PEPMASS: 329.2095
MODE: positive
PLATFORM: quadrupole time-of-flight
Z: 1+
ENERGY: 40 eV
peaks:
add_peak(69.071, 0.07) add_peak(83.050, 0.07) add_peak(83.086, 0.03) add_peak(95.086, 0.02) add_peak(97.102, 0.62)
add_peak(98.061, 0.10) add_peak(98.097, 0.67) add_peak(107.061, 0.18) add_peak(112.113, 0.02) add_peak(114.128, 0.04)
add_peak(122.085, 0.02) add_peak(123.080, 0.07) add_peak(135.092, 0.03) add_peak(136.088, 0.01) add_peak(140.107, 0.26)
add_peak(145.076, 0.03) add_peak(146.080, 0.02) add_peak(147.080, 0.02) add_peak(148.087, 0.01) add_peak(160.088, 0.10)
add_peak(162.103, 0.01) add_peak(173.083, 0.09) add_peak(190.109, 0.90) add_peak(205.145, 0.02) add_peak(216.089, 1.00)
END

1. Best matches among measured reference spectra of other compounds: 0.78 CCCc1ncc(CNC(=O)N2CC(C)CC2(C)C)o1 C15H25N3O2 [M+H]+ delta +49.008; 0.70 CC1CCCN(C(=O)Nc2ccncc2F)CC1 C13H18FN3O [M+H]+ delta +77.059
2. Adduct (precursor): [M+H]+
3. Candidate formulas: C15H29N4O2P (-1.8 ppm), C17H24N6O (+3.2 ppm), C12H30FN4O3P (-5.3 ppm), C13H30ClFN4O2 (-5.8 ppm), C18H29FO4 (-8.4 ppm); 24 CHNOPSFCl formulas within 10 ppm
4. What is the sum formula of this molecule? C17H24N6O
5. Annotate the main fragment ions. 216.089 C10H10N5O+; 190.109 C9H12N5+; 98.097 C6H12N+
6. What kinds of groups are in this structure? urea, pyrrolidine, pyrazole, pyrimidine
7. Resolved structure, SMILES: c1cc(NC(=O)N2CC(C)CC2(C)C)n(-c2nc(C)cc(C)n2)n1
